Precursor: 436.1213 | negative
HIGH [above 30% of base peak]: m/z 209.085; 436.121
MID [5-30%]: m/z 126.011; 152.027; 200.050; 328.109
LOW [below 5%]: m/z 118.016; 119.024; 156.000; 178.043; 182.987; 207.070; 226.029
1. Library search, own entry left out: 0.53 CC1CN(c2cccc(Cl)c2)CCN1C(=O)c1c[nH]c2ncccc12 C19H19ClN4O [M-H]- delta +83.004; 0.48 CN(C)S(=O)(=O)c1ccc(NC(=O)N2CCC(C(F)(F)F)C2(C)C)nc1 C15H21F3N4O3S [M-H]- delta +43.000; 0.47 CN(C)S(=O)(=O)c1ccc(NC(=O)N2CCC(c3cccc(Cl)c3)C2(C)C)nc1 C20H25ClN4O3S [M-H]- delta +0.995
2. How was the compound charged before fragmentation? [M-H]-
3. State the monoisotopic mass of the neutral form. 437.1288
4. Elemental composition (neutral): C19H24ClN5O3S
5. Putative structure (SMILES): CN(C)S(=O)(=O)c1ccc(NC(=O)N2CCC(Nc3ccc(Cl)cc3)CC2)nc1
6. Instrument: Bruker timsTOF Pro 2
7. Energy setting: stepped 20/40/60 eV
8. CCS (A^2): 214.1
